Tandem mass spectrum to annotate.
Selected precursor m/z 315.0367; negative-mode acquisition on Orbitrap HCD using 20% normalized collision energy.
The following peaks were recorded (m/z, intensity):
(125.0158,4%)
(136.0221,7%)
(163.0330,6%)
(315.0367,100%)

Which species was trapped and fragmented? [M-H]-. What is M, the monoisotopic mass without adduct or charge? 316.0437. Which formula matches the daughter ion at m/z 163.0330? C8H7N2S-. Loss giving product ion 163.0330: C8H5ClO. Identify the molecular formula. C16H13ClN2OS. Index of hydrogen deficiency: 11. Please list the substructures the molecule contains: amide; nitrile; benzene ring; thiophene; aryl chloride. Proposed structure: N#Cc1c(NC(=O)Cc2ccc(Cl)cc2)sc2c1CCC2.
